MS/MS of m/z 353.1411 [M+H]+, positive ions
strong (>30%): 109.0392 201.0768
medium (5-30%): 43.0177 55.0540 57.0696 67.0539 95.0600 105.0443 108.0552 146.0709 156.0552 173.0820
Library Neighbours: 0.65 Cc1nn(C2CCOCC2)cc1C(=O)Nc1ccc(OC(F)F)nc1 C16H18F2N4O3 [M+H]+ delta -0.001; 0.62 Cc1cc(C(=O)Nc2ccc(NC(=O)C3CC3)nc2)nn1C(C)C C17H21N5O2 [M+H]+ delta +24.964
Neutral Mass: 352.1347
Formula: C16H18F2N4O3
Fragments: 201.0768 C10H9N4O+; 146.0709 C8H8N3+; 109.0392 C5H5N2O+
Diagnostic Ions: 57.0696 = butyl cation
Rdbe: 9
Smiles: Cc1c(C(=O)Nc2ccc(OC(F)F)nc2)cnn1C1CCOCC1
Instrument: Orbitrap ID-X
Collision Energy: NCE 60%
